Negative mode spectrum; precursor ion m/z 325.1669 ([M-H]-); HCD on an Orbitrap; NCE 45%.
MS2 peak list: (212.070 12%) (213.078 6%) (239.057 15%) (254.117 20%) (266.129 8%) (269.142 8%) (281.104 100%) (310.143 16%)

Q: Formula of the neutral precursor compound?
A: C18H22N4O2
Q: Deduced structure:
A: CCC(=O)Nc1nn(CC(C)C)c2nc3ccc(OC)cc3cc12
